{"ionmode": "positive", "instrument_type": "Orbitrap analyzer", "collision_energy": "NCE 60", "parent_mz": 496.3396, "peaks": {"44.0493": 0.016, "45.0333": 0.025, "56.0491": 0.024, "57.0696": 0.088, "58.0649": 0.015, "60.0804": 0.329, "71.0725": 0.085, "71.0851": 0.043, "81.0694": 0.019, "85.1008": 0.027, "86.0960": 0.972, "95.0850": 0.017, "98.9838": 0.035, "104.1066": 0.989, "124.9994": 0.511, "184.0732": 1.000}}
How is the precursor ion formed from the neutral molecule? [M]+. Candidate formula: C24H51NO7P+. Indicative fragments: 184.0732 = phosphocholine head group; 104.1066 = choline; 60.0804 = protonated trimethylamine; 57.0696 = butyl cation. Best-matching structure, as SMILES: CCCCCCCCCCCCCCCC(=O)OCC(O)COP(=O)(O)OCC[N+](C)(C)C.
